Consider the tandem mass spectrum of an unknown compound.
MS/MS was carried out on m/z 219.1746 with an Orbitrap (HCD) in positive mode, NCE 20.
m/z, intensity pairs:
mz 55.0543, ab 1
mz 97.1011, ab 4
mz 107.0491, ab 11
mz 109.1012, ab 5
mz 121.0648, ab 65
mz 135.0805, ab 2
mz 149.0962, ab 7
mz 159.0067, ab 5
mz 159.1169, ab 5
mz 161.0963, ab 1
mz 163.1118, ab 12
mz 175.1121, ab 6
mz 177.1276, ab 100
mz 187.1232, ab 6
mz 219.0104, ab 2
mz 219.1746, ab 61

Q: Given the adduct [M+H]+, what is the neutral mass? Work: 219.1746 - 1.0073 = 218.1673 Da.
Of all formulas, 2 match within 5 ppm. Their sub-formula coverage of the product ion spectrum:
C15H22O +1.2 ppm, 95%
C12H23FO2 -4.1 ppm, 3%
Given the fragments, C15H22O is the most plausible formula (+1.2 ppm; RDBE 5).
Peak-by-peak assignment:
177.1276 C12H17O+, loss of C3H6
175.1121 C12H15O+, loss of C3H8
163.1118 C11H15O+, loss of C4H8
159.1169 C12H15+, loss of C3H8O
149.0962 C10H13O+, loss of C5H10
121.0648 C8H9O+, loss of C7H14
109.1012 C8H13+, loss of C7H10O
107.0491 C7H7O+, loss of C8H16
97.1011 C7H13+, loss of C8H10O
Which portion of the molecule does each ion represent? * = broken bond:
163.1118 *CC1=CC(=O)C2C(C1(*)C)C2(C)C
Identified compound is Aristolone; C15H22O; CC1CCCC2=CC(=O)C3C(C3(C)C)C21C
Biosynthetic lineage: Terpenoids > Sesquiterpenoids > Aristolane sesquiterpenoids
Natural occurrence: Laurencia similis, Cyperus rotundus, among others
